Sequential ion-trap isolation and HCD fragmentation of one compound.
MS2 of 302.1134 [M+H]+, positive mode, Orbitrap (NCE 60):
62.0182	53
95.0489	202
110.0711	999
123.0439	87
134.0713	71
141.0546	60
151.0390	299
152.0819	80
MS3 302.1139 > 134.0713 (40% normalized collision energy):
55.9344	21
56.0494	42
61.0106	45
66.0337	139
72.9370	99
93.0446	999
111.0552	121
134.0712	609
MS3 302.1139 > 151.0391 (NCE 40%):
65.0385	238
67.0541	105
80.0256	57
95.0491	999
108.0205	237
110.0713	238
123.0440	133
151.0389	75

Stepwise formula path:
C15H16N3O4+ -(C7H9N3O)-> C8H7O3+
{"formula": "C15H15N3O4", "smiles": "c1cnc(Oc2ccc(OC)cc2C(N)=O)c(NC(C)=O)c1"}
